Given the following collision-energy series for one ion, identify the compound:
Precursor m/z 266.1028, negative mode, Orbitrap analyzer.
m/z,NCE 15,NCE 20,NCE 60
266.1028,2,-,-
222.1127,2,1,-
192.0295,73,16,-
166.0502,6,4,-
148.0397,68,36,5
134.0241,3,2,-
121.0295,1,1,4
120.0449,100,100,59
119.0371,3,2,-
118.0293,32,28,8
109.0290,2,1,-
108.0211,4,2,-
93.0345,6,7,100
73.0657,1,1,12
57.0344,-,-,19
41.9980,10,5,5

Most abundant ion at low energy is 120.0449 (C7H6NO-); at high energy it is 93.0345 (C6H5O-).
Question: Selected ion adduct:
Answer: [M-H]-
Question: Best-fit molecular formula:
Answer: C13H17NO5
Question: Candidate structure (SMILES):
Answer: CC(C)(C)OC(=O)NC(C(=O)O)c1ccc(O)cc1
